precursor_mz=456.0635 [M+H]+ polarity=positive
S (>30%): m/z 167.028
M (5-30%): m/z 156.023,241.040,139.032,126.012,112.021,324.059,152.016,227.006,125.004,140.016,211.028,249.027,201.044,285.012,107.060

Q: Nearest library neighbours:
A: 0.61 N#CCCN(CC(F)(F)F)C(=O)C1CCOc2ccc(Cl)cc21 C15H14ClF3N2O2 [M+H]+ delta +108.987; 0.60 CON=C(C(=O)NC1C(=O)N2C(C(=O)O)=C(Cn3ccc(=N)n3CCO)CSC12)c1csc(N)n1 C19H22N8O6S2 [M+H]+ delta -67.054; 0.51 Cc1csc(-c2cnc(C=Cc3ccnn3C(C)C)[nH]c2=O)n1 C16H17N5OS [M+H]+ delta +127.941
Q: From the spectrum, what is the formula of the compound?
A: C16H17N5O7S2
Q: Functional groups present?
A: carboxylic acid, ester, amide, lactam, thioether, thiazole
Q: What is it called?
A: cefotaxime
Q: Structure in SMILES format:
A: CON=C(C(=O)NC1C(=O)N2C(C(=O)O)=C(COC(C)=O)CSC12)c1csc(N)n1
Q: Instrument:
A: Orbitrap ID-X
Q: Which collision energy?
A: 20% (normalized)
